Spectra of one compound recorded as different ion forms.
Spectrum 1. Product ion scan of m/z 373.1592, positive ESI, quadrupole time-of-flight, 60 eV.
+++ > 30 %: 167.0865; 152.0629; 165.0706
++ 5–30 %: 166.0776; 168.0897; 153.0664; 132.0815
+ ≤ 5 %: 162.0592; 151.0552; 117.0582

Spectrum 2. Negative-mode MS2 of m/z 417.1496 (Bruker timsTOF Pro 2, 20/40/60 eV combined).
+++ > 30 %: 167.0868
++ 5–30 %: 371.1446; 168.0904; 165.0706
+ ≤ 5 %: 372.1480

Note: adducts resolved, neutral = 372.1519 from 373.1592 as [M+H]+, 372.1514 from 417.1496 as [M+HCOO]-.
Question: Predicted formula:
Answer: C20H24N2O3S
Question: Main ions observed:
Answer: from the [M+H]+ precursor, 167.0865 C13H11+; 165.0706 C13H9+; 162.0592 C6H12NO2S+; 132.0815 C9H10N+; 117.0582 C8H7N+
Question: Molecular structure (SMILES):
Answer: O=C(NCCN1CCS(=O)(=O)CC1)C(c1ccccc1)c1ccccc1
